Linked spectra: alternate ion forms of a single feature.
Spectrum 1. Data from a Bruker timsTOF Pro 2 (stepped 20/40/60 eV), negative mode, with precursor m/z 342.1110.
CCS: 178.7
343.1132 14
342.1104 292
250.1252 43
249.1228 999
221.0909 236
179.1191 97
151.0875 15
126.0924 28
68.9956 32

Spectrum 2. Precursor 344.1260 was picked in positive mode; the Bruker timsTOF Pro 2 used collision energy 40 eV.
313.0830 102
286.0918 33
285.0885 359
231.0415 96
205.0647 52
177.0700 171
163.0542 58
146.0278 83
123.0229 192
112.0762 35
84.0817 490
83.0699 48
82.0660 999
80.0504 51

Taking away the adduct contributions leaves 343.1183 from 342.1110 as [M-H]-; 343.1187 from 344.1260 as [M+H]+.
{"formula": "C12H20F3N3O3S", "fragments": "from the [M-H]- precursor, 249.1228 C11H16F3N2O-; 221.0909 C9H12F3N2O-; 179.1191 C10H15N2O-; 68.9956 CF3-", "smiles": "CNS(=O)(=O)N1CCC(C(=O)NC2(C(F)(F)F)CCC2)CC1"}
